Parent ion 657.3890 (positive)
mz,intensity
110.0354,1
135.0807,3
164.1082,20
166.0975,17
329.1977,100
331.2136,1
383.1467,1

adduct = [2M+H]+
formula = C18H24N4O2
fragments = 329.1977 C18H25N4O2+, 166.0975 C8H12N3O+, 164.1082 C10H14NO+
smiles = COc1cccc2c1CCN(C(=O)Nc1cnn(CC(C)C)c1)C2
instrument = Bruker timsTOF Pro 2
collision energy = 40 eV
ccs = 273.0
